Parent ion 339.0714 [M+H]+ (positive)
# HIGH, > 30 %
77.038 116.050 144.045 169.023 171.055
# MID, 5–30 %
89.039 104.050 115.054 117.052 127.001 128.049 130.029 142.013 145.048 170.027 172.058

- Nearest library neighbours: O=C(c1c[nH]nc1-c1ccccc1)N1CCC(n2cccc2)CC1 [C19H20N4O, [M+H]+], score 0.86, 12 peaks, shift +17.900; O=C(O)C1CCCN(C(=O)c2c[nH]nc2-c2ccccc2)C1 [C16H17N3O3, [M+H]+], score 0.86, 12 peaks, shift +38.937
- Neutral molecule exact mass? 338.0638
- Best-fit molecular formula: C17H11FN4OS
- Do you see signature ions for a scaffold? 77.038 = phenyl
- Deduced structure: c1cc(F)cc2sc(NC(=O)c3c[nH]nc3-c3ccccc3)nc12
- Which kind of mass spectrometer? Bruker timsTOF Pro 2
- Collision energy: 60 eV
- CCS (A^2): 174.1
